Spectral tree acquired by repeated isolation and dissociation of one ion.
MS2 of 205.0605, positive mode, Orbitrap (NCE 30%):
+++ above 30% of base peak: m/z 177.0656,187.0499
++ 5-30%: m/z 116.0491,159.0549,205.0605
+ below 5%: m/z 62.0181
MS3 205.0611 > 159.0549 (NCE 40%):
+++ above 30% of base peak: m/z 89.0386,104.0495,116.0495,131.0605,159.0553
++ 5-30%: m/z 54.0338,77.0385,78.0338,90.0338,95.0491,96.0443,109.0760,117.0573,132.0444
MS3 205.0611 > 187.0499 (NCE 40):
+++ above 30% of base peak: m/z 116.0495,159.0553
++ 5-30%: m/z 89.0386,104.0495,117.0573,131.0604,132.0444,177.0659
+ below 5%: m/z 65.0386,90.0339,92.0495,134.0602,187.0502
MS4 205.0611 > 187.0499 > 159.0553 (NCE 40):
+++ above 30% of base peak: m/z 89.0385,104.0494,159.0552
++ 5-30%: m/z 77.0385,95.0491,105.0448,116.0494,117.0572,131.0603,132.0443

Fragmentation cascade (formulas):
C10H9N2O3+ -(CH2O2)-> C9H7N2O+
C10H9N2O3+ -(H2O)-> C10H7N2O2+ -(CO)-> C9H7N2O+
adduct: [M+H]+
formula: C10H8N2O3
smiles: O=C(O)c1cccc(-n2cc[nH]c2=O)c1
